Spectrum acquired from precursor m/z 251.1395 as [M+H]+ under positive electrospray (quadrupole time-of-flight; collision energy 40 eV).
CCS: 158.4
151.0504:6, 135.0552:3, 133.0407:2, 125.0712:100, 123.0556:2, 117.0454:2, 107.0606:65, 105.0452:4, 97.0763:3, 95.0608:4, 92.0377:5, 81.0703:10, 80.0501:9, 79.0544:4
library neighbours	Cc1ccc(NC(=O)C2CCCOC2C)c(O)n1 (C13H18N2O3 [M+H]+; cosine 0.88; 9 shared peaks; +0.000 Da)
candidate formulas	C13H18N2O3 (+1.9 ppm), C12H23ClO3 (-5.4 ppm), C13H18F4 (-9.0 ppm); 10 CHNOPSFCl formulas within 10 ppm
formula	C13H18N2O3
groups	amide; alcohol; pyridine
smiles	Cc1ccc(NC(=O)C(C)(O)C2CCC2)c(O)n1
name	2-cyclobutyl-2-hydroxy-N-(2-hydroxy-6-methylpyridin-3-yl)propanamide
